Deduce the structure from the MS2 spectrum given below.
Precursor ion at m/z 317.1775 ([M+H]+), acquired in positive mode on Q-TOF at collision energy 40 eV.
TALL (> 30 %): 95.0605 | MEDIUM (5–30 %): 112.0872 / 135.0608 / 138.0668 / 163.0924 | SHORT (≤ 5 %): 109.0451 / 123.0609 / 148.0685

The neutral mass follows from [M+H]+ as 317.1775 - 1.0073 = 316.1702 Da.
Mass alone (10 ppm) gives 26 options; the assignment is C17H21FN4O, error +0.9 ppm, RDBE 9.
Top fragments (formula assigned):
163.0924 C11H12F+, loss of C6H10N4O
138.0668 C6H8N3O+, loss of C11H14FN
135.0608 C9H8F+, loss of C8H14N4O
112.0872 C5H10N3+, loss of C12H12FNO
109.0451 C7H6F+, loss of C10H16N4O; fluorobenzyl
95.0605 C5H7N2+, loss of C12H15FN2O
Portions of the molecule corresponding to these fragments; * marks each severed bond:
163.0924 *C1c2cccc(F)c2CCC1C
138.0668 *C(=O)NCc1nccn1C
112.0872 *NCc1nccn1C
109.0451 *Cc1c(*)cccc1F
The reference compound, CC1CCc2c(F)cccc2C1NC(=O)NCc1nccn1C, has the formula C17H21FN4O.
